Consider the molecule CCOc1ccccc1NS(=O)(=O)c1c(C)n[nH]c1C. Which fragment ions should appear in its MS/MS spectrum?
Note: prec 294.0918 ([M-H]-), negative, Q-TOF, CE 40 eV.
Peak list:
> 30 %: 94.0544 [C5H6N2-] / 95.0619 [C5H7N2-] / 158.0157 [C5H6N2O2S-] / 159.0231 [C5H7N2O2S-]. 5–30 %: 107.0374 [C6H5NO-] / 110.0492 / 185.0724.
Collision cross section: 164.5
